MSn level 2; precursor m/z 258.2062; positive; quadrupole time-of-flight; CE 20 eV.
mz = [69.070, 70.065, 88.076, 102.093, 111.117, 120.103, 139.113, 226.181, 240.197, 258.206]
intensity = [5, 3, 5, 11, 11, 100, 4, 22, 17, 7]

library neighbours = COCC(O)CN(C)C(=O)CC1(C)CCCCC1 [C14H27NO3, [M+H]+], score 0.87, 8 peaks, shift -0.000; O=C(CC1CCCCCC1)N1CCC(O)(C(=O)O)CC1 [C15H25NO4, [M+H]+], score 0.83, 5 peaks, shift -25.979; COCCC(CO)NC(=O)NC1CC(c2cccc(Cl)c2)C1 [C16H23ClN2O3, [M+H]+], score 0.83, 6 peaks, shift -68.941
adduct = [M+H]+
candidate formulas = C14H27NO3 (-0.7 ppm), C10H23N7O (+9.8 ppm)
formula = C14H27NO3
precursor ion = C14H28NO3+
smiles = C1CCCCCC1CC(=O)N(C)CC(O)COC
